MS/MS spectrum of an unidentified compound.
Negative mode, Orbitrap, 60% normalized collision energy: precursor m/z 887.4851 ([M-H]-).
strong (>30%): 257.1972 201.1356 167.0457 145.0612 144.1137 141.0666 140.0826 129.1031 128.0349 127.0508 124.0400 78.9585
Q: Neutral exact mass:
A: 888.4916
Q: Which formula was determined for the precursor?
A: C38H67N10O14-
Q: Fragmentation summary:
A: 145.0612 C5H9N2O3-; 128.0349 C5H6NO3-; 127.0508 C5H7N2O2-
Q: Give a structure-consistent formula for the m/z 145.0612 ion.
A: C5H9N2O3-
Q: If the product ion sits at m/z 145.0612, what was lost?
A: C33H58N8O11
Q: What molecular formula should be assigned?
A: C38H68N10O14
Q: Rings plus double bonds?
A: 10
Q: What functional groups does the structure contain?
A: carboxylic acid; amide; alcohol; primary amine
Q: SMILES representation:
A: CC(=O)NC(CC(C)C)C(=O)NC(CCCCN)C(=O)NC(CCCCN)C(=O)NC(C(=O)NC(CCC(=O)O)C(=O)NC(C(=O)NC(CCC(N)=O)C(=O)O)C(C)O)C(C)O
